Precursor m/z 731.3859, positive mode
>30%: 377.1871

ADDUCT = [2M+Na]+
FORMULA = C18H30N2O3S
FRAGMENTS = 377.1871 C18H30N2NaO3S+
INSTRUMENT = Bruker timsTOF Pro 2
COLLISION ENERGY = 60 eV
CCS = 275.2
